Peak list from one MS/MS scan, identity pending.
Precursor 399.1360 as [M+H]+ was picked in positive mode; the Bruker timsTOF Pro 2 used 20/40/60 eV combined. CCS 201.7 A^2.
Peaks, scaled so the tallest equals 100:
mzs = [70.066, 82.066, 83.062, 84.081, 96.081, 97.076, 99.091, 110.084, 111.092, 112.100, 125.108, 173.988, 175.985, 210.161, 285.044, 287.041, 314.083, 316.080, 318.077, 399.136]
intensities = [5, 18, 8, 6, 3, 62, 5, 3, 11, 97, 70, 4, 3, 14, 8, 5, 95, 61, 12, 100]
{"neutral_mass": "398.1276", "precursor_ion": "C18H25Cl2N4O2+", "fragments": "314.083 C14H18Cl2N3O+, 125.108 C7H13N2+, 112.100 C6H12N2+", "formula": "C18H24Cl2N4O2", "rdbe": "8", "groups": "amide, tertiary amine, benzene ring, piperazine, aryl chloride", "smiles": "CC(C(=O)NC1CC1)N1CCN(CC(=O)Nc2ccc(Cl)cc2Cl)CC1", "name": "N-cyclopropyl-2-(4-{[(2,4-dichlorophenyl)carbamoyl]methyl}piperazin-1-yl)propanamide"}
